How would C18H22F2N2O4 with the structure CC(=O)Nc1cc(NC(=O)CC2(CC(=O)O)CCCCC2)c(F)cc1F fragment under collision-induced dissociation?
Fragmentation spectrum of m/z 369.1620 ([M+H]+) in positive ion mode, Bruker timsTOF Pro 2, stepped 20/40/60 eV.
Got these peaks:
- moderate (5-30%): 81.070 [C6H9+],95.086 [C7H11+],123.081,125.052,145.058 [C6H7F2N2+],183.102 [C10H15O3+],185.053 [C8H7F2N2O+],213.048 [C9H7F2N2O2+],309.141 [C16H19F2N2O2+],323.157 [C17H21F2N2O2+]
- intense (above 30% of base peak): 187.068 [C8H9F2N2O+],351.152 [C18H21F2N2O3+]
CCS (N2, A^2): 186.8
